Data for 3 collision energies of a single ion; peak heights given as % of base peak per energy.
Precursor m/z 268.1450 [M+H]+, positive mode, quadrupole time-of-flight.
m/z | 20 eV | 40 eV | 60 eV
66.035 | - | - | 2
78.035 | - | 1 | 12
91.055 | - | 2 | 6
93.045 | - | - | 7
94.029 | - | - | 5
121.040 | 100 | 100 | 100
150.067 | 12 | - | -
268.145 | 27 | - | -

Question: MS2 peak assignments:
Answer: 150.067 C7H8N3O+; 121.040 C6H5N2O+; 78.035 C5H4N+
Question: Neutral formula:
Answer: C16H17N3O
Question: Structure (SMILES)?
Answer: c1ccc(NC(=O)N2CC(C)C2c2ccccc2)cn1
Question: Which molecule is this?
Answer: 3-methyl-2-phenyl-N-(pyridin-3-yl)azetidine-1-carboxamide
